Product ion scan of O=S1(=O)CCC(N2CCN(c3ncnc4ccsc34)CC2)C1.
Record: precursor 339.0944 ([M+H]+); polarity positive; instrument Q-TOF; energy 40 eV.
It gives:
above 30% of base peak: 178.0441 [C8H8N3S+] 247.1021 [C12H15N4S+] 339.0951 [C14H19N4O2S2+]
5-30%: 137.0175 [C6H5N2S+] 151.0331 204.0598 [C10H10N3S+]
below 5%: 97.0770 [C5H9N2+] 221.0863 [C10H13N4S+]
Collision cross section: 177.3
